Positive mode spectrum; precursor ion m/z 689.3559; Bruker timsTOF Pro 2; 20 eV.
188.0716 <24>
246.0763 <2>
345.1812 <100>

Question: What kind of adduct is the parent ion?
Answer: [2M+H]+
Question: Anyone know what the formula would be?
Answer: C19H24N2O4
Question: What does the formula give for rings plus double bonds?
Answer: 9
Question: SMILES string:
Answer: O=C(COC(=O)c1ccc(N2CCCC2=O)cc1)NC1CCCCC1
Question: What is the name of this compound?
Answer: (cyclohexylcarbamoyl)methyl 4-(2-oxopyrrolidin-1-yl)benzoate
